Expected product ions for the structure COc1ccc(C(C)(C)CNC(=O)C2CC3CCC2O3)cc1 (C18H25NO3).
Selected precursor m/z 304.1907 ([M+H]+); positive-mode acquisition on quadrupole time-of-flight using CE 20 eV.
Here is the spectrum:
# peak_mz|Intensity|ion
304.192|0.97|C18H26NO3+
206.119|0.08|C12H16NO2+
196.134|0.43|C11H18NO2+
180.139|0.14|C11H18NO+
163.112|1.00|C11H15O+
142.087|0.23|C7H12NO2+
125.061|0.20|C7H9O2+
121.066|0.12|C8H9O+
